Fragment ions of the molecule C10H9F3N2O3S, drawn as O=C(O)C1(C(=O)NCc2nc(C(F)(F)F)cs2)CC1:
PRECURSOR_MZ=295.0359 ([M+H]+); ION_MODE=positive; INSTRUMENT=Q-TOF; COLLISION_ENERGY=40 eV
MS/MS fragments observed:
**>30%** 165.9938
**5-30%** 95.0130 [C5H3O2+] / 113.0237 [C5H5O3+]
**<5%** 122.0214 / 153.9936 / 167.9894 / 183.0199 / 208.9992 [C6H4F3N2OS+]
Collision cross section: 157.0
